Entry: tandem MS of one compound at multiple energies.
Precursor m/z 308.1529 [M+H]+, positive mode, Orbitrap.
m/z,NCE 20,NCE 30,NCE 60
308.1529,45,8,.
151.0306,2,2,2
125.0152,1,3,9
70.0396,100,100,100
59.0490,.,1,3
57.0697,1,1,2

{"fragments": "70.0396 C2H4N3+", "formula": "C16H22ClN3O", "class": "Benzenoids > Benzene and substituted derivatives > Phenylbutylamines", "name": "Tebuconazole", "smiles": "CC(C)(C)C(O)(CCc1ccc(Cl)cc1)Cn1cncn1"}
